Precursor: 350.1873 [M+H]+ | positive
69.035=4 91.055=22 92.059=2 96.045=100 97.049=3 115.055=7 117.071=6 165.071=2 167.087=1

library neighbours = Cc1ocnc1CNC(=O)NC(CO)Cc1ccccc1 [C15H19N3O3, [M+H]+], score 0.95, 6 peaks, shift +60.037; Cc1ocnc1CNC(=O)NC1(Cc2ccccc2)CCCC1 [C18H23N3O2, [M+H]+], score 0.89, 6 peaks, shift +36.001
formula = C21H23N3O2
fragments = 117.071 C9H9+; 115.055 C9H7+; 96.045 C5H6NO+; 91.055 C7H7+
diagnostic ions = 91.055 = benzyl/tropylium
rdbe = 12
smiles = Cc1ocnc1CNC(=O)NC(C)C(c1ccccc1)c1ccccc1
instrument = Bruker timsTOF Pro 2
collision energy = 60 eV
ccs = 182.2
